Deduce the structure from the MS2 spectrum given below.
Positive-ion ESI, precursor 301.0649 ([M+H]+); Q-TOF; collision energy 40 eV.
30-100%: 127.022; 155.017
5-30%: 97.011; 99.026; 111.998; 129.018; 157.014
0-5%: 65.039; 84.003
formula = C15H12N2O3S
smiles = COC(=O)c1ccc(Cn2cnc3ccccc3c2=O)s1
name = methyl 5-[(4-oxo-3,4-dihydroquinazolin-3-yl)methyl]thiophene-2-carboxylate
